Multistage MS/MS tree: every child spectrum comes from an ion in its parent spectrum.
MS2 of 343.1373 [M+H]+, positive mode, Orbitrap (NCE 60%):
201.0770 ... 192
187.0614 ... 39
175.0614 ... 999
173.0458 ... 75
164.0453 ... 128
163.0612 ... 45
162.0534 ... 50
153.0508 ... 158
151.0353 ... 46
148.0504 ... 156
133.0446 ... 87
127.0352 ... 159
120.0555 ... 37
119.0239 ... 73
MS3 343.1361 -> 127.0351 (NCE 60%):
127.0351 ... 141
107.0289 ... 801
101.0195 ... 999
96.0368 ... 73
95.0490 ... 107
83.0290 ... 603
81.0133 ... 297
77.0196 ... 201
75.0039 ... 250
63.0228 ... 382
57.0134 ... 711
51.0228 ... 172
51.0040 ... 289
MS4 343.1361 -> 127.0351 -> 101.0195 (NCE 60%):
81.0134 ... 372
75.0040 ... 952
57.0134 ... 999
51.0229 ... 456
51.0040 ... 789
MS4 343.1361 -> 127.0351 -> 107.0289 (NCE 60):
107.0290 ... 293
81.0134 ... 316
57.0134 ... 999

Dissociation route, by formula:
C18H17F2N4O+ -(C11H12N4O)-> C7H5F2+ -(C2H2)-> C5H3F2+
C18H17F2N4O+ -(C11H12N4O)-> C7H5F2+ -(FH)-> C7H4F+
Write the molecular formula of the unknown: C18H16F2N4O. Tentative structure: O=c1[nH]cnc2c(N3CCC(c4ccc(F)c(F)c4)CC3)nccc12.
